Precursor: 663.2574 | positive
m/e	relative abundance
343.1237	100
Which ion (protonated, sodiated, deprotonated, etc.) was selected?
[2M+Na]+
Which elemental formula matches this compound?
C17H18F2N2O2
MS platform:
Bruker timsTOF Pro 2
Which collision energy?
20/40/60 eV combined
Collision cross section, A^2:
243.1
